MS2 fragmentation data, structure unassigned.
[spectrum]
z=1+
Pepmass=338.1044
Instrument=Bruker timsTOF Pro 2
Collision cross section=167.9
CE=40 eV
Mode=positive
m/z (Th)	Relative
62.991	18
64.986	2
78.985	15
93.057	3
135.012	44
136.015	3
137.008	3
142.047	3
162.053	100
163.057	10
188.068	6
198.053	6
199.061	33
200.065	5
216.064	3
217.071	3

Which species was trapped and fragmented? [M+H]+
Molecular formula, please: C14H18F3NO3S
Tentative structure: CC(C)N(C(=O)C(C)S(C)(=O)=O)c1cccc(C(F)(F)F)c1
